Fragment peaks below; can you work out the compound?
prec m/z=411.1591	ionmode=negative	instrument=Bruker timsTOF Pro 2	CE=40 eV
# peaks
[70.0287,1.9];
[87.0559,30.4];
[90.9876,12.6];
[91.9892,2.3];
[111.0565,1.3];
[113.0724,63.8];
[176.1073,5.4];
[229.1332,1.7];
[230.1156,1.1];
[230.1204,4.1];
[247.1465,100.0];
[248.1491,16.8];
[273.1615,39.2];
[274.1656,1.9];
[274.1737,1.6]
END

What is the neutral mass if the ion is [M+HCOO]-? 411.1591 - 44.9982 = 366.1609 Da.
formula_candidates=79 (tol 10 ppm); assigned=C18H26N2O4S; error=-1.2 ppm; rdbe=7
Peak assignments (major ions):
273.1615 C16H21N2O2-, loss of C3H6O4S
247.1465 C14H19N2O2-, loss of C5H8O4S
113.0724 C5H9N2O-, loss of C14H18O5S
90.9876 C2H3O2S-, loss of C17H24N2O4
87.0559 C3H7N2O-, loss of C16H20O5S
Assign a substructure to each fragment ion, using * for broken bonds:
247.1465 *N(*)C(=O)C(C)NC(=O)CCc1ccc(C)cc1C
Spectrum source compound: Cc1ccc(CCC(=O)NC(C)C(=O)N2CCS(=O)(=O)CC2)c(C)c1, C18H26N2O4S.
